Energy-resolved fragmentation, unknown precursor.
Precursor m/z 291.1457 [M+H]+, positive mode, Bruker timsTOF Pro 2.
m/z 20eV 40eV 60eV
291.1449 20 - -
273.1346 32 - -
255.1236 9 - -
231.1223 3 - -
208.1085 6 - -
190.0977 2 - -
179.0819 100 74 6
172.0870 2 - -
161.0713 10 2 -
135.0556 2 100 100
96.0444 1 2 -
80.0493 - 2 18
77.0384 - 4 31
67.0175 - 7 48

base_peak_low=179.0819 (C9H11N2O2+); base_peak_high=135.0556 (C7H7N2O+)
formula: C14H18N4O3
smiles: c1(C)cc(CNC(=O)c2n[nH]c3c2CC(C)OC3C)no1
